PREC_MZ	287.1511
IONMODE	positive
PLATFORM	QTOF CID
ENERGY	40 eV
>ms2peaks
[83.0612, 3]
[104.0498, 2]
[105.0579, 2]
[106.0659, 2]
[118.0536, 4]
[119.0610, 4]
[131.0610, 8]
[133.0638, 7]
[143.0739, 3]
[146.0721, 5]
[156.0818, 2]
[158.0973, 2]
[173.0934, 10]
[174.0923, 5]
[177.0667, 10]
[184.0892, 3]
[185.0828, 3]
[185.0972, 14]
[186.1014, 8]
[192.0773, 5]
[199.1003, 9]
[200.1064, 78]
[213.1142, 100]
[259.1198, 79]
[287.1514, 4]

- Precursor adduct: [M+H]+
- Losses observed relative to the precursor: C2H4 (ethylene) to 259.1198
- From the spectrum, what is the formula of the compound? C15H18N4O2
- Molecular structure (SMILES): CCOC(=O)CNc1ccc(-c2nc(C3CC3)n[nH]2)cc1
